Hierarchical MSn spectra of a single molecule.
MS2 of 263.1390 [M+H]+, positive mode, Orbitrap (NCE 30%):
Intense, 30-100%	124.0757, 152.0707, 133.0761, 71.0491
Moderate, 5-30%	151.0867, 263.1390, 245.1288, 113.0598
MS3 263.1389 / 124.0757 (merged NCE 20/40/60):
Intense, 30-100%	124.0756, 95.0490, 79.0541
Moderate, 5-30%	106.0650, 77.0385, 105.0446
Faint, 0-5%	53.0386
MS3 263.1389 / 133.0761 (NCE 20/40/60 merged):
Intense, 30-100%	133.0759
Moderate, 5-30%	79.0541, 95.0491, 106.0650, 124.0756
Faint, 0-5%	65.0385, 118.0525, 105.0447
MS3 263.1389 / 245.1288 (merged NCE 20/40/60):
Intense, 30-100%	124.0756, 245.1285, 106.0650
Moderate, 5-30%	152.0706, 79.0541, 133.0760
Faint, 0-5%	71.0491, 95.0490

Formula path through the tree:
C14H19N2O3+, minus C7H9NO2 gives C7H10NO+
C14H19N2O3+, minus C6H10O3 gives C8H9N2+
C14H19N2O3+, minus H2O gives C14H17N2O2+
{"formula": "C14H18N2O3", "smiles": "Cc1cc(C)nc(C(=O)NC2CC(CC(=O)O)C2)c1"}
